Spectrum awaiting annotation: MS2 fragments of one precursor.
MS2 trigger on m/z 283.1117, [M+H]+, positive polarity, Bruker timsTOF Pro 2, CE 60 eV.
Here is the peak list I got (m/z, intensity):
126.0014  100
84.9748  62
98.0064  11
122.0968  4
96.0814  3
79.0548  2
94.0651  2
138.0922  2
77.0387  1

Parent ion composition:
C13H19N2O3S+
Give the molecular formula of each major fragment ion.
126.0014 C5H4NOS+, 122.0968 C8H12N+, 98.0064 C4H4NS+
Which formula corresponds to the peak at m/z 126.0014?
C5H4NOS+
Composition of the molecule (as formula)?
C13H18N2O3S
Rings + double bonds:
6
Annotated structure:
Cc1nscc1C(=O)N1CCCCC1CCC(=O)O
